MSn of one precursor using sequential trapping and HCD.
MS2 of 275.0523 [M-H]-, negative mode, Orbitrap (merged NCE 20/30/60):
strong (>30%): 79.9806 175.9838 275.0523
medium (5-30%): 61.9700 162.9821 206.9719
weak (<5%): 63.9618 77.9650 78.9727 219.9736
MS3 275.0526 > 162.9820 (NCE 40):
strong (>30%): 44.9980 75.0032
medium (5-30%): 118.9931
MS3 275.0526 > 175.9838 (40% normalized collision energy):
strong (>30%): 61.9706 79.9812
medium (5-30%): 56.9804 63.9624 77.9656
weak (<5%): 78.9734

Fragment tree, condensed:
C10H15N2O3S2- -(C5H9NO)-> C5H6NO2S2-
formula	C10H16N2O3S2
smiles	CCC(C)NC(=O)c1cc(S(N)(=O)=O)c(C)s1
